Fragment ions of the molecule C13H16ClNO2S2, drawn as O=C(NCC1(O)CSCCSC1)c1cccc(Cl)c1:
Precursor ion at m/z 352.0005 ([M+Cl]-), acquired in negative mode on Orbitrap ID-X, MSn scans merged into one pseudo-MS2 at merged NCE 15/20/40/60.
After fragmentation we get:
S [over 30%]:
316.023,352.000
M [5 to 30%]:
41.998,58.996,154.006,192.022,208.017,210.033,238.010,256.020,298.013
W [up to 5%]:
70.996,98.025,153.011,165.011,222.033
